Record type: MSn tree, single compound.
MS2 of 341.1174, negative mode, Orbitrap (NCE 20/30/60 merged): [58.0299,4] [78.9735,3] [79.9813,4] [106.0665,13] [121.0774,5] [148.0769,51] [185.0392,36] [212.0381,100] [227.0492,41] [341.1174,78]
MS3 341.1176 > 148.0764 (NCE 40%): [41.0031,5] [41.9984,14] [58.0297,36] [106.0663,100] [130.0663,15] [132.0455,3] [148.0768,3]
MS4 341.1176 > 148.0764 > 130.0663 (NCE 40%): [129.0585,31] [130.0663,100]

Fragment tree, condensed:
C15H21N2O5S- -(C6H11NO4S)-> C9H10NO- -(H2O)-> C9H8N-
Question: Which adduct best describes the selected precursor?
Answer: [M-H]-
Question: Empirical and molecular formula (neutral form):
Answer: C15H22N2O5S
Question: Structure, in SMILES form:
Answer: CC(=O)Nc1cc(S(=O)(=O)NC(CC(C)C)C(=O)O)ccc1C
